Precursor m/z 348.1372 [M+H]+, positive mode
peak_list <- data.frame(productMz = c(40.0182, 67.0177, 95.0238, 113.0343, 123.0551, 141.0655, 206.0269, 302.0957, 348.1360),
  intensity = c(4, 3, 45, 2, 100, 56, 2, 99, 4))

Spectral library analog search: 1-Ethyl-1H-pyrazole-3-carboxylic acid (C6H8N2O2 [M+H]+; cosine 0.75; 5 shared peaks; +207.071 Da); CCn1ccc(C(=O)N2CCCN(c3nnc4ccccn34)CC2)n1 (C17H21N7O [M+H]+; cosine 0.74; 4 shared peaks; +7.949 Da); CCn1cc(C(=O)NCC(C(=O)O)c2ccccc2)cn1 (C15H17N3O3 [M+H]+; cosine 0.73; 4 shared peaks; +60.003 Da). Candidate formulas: C9H25N5O5S2 (+0.6 ppm), C13H25F3NO2PS (+1.0 ppm), C17H21N3O3S (-1.3 ppm), C14H19F2N3O5 (+1.9 ppm), C17H19ClFN5 (-4.0 ppm); 35 CHNOPSFCl formulas within 5 ppm. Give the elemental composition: C17H21N3O3S. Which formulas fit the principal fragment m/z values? 302.0957 C15H16N3O2S+, 123.0551 C6H7N2O+, 95.0238 C4H3N2O+. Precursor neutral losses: C2H6O (ethanol) to 302.0957. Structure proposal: CCOC(=O)c1c(NC(=O)c2ccn(CC)n2)sc2c1CCCC2. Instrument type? Orbitrap ID-X, MSn scans merged into one pseudo-MS2. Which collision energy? stepped or merged NCE 15/20/40/60.
